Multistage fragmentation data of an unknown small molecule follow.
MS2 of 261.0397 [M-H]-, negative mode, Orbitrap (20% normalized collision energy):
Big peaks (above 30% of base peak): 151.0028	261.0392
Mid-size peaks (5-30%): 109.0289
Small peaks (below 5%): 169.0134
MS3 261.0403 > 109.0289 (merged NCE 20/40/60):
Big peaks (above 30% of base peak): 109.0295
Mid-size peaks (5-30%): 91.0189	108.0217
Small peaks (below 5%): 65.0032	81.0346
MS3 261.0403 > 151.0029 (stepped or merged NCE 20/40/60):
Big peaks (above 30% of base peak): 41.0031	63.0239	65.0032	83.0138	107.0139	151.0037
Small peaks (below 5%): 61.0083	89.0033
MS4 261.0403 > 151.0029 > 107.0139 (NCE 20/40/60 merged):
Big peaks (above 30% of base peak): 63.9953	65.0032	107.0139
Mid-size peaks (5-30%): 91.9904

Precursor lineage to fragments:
C13H9O6- -(C7H4O4)-> C6H5O2-
C13H9O6- -(C6H6O2)-> C7H3O4- -(CO2)-> C6H3O2-
- So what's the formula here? C13H10O6
- Predicted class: Benzenoids > Benzene and substituted derivatives
- What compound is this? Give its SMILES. O=C(c1ccc(O)c(O)c1)c1c(O)cc(O)cc1O
- Identified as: Maclurin
- Known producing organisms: Garcinia assugu, Maclura tinctoria and 3 more
